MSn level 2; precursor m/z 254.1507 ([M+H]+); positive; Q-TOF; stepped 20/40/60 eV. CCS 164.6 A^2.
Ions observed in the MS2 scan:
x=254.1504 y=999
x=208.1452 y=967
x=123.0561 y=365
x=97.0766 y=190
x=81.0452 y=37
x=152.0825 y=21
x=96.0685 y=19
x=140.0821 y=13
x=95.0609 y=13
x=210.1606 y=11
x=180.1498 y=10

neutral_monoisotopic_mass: 253.1426
Composition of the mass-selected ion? C12H20N3O3+
Peak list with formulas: 208.1452 C11H18N3O+; 123.0561 C6H7N2O+; 97.0766 C5H9N2+; 81.0452 C4H5N2+
Assign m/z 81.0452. C4H5N2+
Name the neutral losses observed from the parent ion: CH2O2 (formic acid (or H2O + CO)) to 208.1452
Suggest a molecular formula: C12H19N3O3
Hydrogen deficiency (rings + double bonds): 5
Functional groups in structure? carboxylic acid; amide; pyrazole
Which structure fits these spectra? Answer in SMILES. CCCCC(NC(=O)c1cc(C)nn1C)C(=O)O
